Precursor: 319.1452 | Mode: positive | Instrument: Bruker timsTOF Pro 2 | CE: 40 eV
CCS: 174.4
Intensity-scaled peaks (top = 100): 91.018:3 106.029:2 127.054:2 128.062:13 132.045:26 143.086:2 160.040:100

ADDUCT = [M+H]+
FORMULA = C20H18N2O2
SMILES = Cc1nc2c(C(=O)N3Cc4ccccc4C4(CC4)C3)cccc2o1
